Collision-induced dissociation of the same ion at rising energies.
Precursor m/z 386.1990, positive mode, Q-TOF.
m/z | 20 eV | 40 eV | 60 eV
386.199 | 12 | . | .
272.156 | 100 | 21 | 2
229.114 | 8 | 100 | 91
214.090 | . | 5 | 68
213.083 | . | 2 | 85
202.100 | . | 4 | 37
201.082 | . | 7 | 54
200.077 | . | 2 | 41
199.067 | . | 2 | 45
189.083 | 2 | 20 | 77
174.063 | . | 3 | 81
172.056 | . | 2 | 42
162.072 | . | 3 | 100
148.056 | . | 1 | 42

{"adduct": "[M+H]+", "fragments": "272.156 C16H19FN3+; 229.114 C14H14FN2+; 214.090 C13H11FN2+; 213.083 C13H10FN2+; 201.082 C12H10FN2+; 200.077 C12H9FN2+; 199.067 C12H8FN2+; 189.083 C11H10FN2+", "formula": "C20H24FN5O2", "smiles": "c1cc(-n2ncc3c2CC(C)(C)CN(Cc2nc(COC)no2)C3)ccc1F"}
